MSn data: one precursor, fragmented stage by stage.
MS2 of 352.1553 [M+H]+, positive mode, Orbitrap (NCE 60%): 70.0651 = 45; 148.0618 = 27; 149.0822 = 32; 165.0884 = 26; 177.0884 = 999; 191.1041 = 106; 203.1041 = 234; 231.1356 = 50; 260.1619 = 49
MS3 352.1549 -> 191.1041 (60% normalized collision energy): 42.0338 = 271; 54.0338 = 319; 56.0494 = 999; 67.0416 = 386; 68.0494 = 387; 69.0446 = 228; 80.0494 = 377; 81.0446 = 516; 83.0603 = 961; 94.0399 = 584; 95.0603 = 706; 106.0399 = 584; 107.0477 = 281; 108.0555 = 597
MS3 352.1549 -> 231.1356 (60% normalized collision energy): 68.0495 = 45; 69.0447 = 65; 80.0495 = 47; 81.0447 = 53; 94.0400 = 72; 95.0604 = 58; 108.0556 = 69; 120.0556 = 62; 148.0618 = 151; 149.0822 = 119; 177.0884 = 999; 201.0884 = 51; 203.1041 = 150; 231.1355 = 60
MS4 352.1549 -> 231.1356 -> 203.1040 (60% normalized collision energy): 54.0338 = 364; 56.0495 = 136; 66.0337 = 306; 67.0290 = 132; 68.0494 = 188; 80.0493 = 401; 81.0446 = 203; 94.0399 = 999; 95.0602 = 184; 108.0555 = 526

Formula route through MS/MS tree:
C14H22N7O2S+ -(C6H11NO2S)-> C8H11N6+
C14H22N7O2S+ -(C3H7NO2S)-> C11H15N6+ -(C2H4)-> C9H11N6+
{"formula": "C14H21N7O2S", "smiles": "Cn1c(-c2ccn[nH]2)nnc1N1CCC(N2CCCS2(=O)=O)CC1"}
